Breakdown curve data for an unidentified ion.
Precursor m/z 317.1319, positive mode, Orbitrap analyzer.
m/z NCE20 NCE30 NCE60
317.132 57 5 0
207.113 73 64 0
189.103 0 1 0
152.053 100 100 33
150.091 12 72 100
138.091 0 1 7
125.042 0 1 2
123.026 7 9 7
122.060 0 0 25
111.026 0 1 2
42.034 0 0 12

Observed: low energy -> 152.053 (C8H10NS+) base peak; high energy -> 150.091 (C9H12NO+) base peak.
Question: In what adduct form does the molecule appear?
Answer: [M+H]+
Question: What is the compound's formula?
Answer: C17H20N2O2S
Question: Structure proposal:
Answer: O(CC)c1ccc(NC(=O)CN2CCc3sccc3C2)cc1
